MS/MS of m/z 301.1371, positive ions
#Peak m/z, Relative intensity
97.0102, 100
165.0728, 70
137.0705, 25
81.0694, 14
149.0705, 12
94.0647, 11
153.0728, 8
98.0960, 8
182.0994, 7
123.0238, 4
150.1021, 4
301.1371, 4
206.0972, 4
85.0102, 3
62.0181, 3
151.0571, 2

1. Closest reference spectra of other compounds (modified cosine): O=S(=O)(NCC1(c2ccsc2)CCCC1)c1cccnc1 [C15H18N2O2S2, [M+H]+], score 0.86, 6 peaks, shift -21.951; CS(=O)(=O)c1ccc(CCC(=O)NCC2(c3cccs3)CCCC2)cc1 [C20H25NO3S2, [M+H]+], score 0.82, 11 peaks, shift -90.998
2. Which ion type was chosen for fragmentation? [M+H]+
3. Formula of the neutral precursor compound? C17H20N2OS
4. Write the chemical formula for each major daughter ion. 165.0728 C10H13S+; 153.0728 C9H13S+; 149.0705 C8H9N2O+; 137.0705 C7H9N2O+; 98.0960 C6H12N+; 97.0102 C5H5S+; 94.0647 C6H8N+; 81.0694 C6H9+
5. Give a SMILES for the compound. c1(C2(CNC(=O)Nc3ccccc3)CCCC2)cccs1
6. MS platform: Orbitrap ID-X
7. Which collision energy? NCE 30%
